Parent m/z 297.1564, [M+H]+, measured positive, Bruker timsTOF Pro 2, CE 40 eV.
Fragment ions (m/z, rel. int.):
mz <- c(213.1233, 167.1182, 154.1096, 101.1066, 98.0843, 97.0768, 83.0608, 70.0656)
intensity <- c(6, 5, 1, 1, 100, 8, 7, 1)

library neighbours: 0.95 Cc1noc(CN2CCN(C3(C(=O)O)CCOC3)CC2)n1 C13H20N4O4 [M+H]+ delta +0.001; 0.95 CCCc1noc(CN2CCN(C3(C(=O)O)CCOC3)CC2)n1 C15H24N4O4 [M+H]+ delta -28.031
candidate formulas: C13H20N4O4 (+2.3 ppm), C13H28O3S2 (+3.8 ppm), C12H23F2N2O2P (+8.8 ppm), C8H18F2N8O2 (-10.0 ppm); 22 CHNOPSFCl formulas within 10 ppm
formula: C13H20N4O4
smiles: Cc1nc(CN2CCN(C3(C(=O)O)CCOC3)CC2)no1
